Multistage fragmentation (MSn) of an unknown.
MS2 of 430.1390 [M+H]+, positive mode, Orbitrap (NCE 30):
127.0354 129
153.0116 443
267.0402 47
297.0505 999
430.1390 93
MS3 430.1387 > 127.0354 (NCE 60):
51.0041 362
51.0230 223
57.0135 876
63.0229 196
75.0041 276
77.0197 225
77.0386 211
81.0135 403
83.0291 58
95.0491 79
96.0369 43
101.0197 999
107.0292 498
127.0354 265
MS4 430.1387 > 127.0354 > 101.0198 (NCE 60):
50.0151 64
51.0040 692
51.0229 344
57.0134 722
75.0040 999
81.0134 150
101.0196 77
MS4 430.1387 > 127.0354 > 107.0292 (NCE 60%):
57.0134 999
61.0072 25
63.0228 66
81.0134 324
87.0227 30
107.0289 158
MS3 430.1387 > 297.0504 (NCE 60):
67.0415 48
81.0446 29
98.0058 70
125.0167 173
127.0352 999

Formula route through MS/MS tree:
C22H22F2N3O2S+ -(C15H17N3O2S)-> C7H5F2+ -(C2H2)-> C5H3F2+
C22H22F2N3O2S+ -(C15H17N3O2S)-> C7H5F2+ -(FH)-> C7H4F+
C22H22F2N3O2S+ -(C9H11N)-> C13H11F2N2O2S+
{"formula": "C22H21F2N3O2S", "smiles": "O=C(CSc1ncc(CO)n1Cc1c(F)cccc1F)N1CCCc2ccccc21"}
